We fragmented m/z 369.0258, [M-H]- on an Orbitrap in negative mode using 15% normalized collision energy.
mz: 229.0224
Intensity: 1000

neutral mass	370.0332
formula	C16H10ClF3N2O3
smiles	c1cc(Cl)cc(Cn2nc(-c3ccc(C(F)(F)F)cc3)oc2=O)c1O
